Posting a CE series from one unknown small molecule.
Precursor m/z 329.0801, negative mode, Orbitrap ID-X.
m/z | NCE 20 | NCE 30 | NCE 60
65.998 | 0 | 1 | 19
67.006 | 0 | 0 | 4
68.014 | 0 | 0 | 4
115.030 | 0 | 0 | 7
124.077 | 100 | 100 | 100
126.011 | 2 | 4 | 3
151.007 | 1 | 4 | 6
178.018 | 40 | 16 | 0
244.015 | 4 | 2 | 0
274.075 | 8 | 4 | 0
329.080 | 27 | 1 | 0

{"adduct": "[M-H]-", "fragments": "178.018 C8H5ClN3-, 124.077 C7H10NO-, 65.998 C3NO-", "formula": "C16H15ClN4O2", "name": "ESI-09", "smiles": "Clc1cccc(NN=C(C#N)C(=O)c2cc(C(C)(C)C)on2)c1"}
